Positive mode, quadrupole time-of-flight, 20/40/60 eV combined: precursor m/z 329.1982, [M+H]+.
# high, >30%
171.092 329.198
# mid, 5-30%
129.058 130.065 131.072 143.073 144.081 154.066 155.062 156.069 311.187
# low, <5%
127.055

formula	C18H24N4O2
smiles	Cc1ccccc1-n1nccc1CN1CCCC(O)(CC(N)=O)C1
